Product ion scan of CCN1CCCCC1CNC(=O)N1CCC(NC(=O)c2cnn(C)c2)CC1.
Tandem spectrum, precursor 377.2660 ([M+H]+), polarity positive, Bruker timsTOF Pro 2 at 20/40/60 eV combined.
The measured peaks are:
377.2674:43 209.1405:9 169.1346:100 141.1031:17 126.1285:8 109.0403:12
CCS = 190.1
